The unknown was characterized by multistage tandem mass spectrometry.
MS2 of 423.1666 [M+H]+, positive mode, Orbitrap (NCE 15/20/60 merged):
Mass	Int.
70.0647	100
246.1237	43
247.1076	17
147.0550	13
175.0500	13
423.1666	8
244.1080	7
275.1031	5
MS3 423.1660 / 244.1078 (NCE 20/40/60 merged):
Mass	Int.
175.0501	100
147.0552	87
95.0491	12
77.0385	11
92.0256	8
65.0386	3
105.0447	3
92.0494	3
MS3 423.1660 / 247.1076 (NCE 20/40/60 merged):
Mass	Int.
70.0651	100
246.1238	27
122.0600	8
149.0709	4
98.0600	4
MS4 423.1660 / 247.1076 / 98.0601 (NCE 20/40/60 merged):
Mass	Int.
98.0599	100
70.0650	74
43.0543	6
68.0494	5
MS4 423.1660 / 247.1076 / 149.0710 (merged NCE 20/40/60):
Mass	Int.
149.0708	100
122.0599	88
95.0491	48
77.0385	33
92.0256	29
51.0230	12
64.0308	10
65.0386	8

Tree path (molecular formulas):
C22H23N4O5+, minus C9H9NO3 gives C13H14N3O2+
C22H23N4O5+, minus C9H8N2O2 gives C13H15N2O3+, minus C8H7NO2 gives C5H8NO+
C22H23N4O5+, minus C9H8N2O2 gives C13H15N2O3+, minus C5H6O2 gives C8H9N2O+
Formula: C22H22N4O5
Smiles: COc1ccc(-c2noc(C3CCCN3C(=O)Nc3ccc4c(c3)OCCO4)n2)cc1
